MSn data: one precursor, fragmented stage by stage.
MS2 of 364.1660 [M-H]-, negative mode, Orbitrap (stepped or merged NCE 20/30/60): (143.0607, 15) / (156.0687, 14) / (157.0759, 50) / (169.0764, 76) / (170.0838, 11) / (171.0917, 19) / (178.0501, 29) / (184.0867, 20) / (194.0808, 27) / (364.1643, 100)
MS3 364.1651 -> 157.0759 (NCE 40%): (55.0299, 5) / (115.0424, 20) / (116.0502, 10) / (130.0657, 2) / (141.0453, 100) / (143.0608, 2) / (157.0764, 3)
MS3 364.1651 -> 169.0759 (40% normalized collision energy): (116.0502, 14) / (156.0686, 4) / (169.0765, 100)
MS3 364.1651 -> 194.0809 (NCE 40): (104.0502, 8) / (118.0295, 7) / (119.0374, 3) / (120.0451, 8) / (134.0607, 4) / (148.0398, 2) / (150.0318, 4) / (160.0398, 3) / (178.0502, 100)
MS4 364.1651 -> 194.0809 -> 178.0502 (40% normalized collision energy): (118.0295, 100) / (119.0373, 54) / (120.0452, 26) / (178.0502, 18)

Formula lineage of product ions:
C21H22N3O3- -(C11H13NO3)-> C10H9N2-
C21H22N3O3- -(C10H13NO3)-> C11H9N2-
C21H22N3O3- -(C11H10N2)-> C10H12NO3- -(CH4)-> C9H8NO3-
FORMULA: C21H23N3O3
SMILES: COC(=O)c1cc(CNC(C)c2ncc(-c3ccccc3)[nH]2)ccc1OC
